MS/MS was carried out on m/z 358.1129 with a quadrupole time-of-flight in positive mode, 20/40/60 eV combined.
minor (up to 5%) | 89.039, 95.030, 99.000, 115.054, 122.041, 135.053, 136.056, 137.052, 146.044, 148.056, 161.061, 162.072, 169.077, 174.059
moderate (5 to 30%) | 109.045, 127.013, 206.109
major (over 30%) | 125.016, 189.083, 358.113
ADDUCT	[M+H]+
FORMULA	C19H17ClFN3O
SMILES	O=C(Cc1ccc(Cl)cc1)NCCc1ccn(-c2ccc(F)cc2)n1
NAME	2-(4-chlorophenyl)-N-{2-[1-(4-fluorophenyl)-1H-pyrazol-3-yl]ethyl}acetamide
